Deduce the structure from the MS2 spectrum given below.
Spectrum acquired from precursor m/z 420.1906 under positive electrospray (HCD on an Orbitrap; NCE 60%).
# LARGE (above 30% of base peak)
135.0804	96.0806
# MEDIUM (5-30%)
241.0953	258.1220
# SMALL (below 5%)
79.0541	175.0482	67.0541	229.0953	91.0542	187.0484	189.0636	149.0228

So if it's [M+H]+, the molecule itself is 420.1906 - 1.0073 = 419.1833 Da.
formula_candidates=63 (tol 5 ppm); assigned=C22H24F3N3O2; error=+3.0 ppm; rdbe=11
Interpreting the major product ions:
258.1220 C12H15F3N3+, loss of C10H10O2
241.0953 C12H12F3N2+, loss of C10H13NO2
175.0482 C7H6F3N2+, loss of C15H19NO2
135.0804 C9H11O+, loss of C13H14F3N3O
96.0806 C6H10N+, loss of C16H15F3N2O2
79.0541 C6H7+, loss of C16H18F3N3O2
67.0541 C5H7+, loss of C17H18F3N3O2
Substructures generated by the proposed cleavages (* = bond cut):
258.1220 *N1CCC2CN(c3ccc(C(F)(F)F)cn3)CC21
241.0953 *CCC1CN(c2ccc(C(F)(F)F)cn2)CC1*
135.0804 *Cc1ccc(OC)c(C)c1
Verdict: FC(F)(F)c1ccc(N2CC3CCN(C(=O)Cc4ccc(OC)c(C)c4)C3C2)nc1 (formula C22H24F3N3O2).
Without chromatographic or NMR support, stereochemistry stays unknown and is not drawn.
